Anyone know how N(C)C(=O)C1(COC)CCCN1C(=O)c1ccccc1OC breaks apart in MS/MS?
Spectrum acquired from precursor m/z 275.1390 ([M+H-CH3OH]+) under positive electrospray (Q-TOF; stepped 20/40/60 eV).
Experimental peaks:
77.039  291 [C6H5+]
79.055  28 [C6H7+]
92.026  100 [C6H4O+]
120.021  23 [C7H4O2+]
135.045  999 [C8H7O2+]
143.118  21 [C7H15N2O+]
163.054  37
232.097  78 [C13H14NO3+]
234.112  23 [C13H16NO3+]
275.140  707 [C15H19N2O3+]
Collision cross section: 158.6
